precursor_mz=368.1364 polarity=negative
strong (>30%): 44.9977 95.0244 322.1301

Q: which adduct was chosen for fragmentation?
[M+HCOO]-
Formula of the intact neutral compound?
C17H17N5O2
Write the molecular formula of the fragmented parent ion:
C18H18N5O4-
Peak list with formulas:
322.1301 C17H16N5O2-, 95.0244 C4H3N2O-
DBE:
12
SMILES:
Cn1nc(-c2ccccc2)cc1C(=O)NCCn1ncccc1=O
MS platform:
Orbitrap ID-X
Which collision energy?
merged NCE 15/20/60
